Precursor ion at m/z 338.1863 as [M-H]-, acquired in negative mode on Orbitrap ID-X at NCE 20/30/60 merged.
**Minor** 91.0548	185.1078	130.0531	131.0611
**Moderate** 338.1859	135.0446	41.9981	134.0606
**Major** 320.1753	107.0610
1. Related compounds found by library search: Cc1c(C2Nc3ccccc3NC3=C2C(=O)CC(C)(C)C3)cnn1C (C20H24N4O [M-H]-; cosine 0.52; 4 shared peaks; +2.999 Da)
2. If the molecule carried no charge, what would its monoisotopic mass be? 339.1947
3. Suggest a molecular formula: C20H25N3O2
4. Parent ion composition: C20H24N3O2-
5. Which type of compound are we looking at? Benzene and substituted derivatives / Anilides
6. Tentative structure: Cc1ccc(C(=O)NCCCCCC(=O)Nc2ccccc2N)cc1
